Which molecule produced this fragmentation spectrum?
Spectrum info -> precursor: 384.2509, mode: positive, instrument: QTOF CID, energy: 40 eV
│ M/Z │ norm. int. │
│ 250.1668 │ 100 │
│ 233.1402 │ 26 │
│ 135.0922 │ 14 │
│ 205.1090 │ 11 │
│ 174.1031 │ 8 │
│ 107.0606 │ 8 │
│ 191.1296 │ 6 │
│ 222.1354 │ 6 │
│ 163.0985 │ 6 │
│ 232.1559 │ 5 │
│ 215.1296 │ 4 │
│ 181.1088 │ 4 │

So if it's [M+H]+, the molecule itself is 384.2509 - 1.0073 = 383.2436 Da.
36 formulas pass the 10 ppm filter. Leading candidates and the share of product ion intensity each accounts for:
C20H29N7O +0.7 ppm, 100%
C17H30FN7O2 -2.3 ppm, 98%
C18H34N5O2P -3.6 ppm, 98%
C17H33N7OS -8.1 ppm, 98%
The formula C20H29N7O best accounts for the observed fragments, at +0.7 ppm and RDBE 10.
Fragment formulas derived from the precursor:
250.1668 C12H20N5O+, loss of C8H10N2
233.1402 C12H17N4O+, loss of C8H13N3
205.1090 C10H13N4O+, loss of C10H17N3
191.1296 C10H15N4+, loss of C10H15N3O
174.1031 C10H12N3+, loss of C10H18N4O
135.0922 C8H11N2+, loss of C12H19N5O
107.0606 C6H7N2+, loss of C14H23N5O
Cleaved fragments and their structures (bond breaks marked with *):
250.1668 *NC1CCN(c2nc(C(=O)NC)nc(C)c2C)C1
233.1402 *C1CCN(c2nc(C(=O)NC)nc(C)c2C)C1
191.1296 *NC1CCN(c2nc(*)nc(C)c2C)C1
174.1031 *c1nc(C)c(C)c(N2CCC(*)C2)n1
Spectrum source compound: CNC(=O)c1nc(C)c(C)c(N2CCC(NCc3cc(C4CCC4)[nH]n3)C2)n1, C20H29N7O.
